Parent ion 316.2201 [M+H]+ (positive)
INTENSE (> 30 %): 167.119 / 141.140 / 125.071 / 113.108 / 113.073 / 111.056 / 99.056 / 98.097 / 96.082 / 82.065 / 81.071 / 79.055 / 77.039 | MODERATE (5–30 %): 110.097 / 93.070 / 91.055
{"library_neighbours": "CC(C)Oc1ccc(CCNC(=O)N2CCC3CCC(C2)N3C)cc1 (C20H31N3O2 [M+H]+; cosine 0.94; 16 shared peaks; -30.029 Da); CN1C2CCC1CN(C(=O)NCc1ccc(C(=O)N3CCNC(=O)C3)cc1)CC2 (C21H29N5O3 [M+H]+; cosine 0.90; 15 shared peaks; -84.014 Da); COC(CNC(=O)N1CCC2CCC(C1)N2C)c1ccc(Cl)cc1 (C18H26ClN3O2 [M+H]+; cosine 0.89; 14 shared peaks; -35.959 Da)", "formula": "C16H27F2N3O", "smiles": "CN1C2CCC1CN(C(=O)NCC1CCC(F)(F)CC1)CC2", "instrument": "Bruker timsTOF Pro 2", "collision_energy": "60 eV", "ccs": "175.9"}
